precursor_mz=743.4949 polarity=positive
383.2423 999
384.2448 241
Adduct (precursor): [2M+Na]+. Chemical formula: C20H32N4O2. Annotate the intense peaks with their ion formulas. 383.2423 C20H32N4NaO2+. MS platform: Bruker timsTOF Pro 2. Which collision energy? 40 eV. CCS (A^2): 287.4.
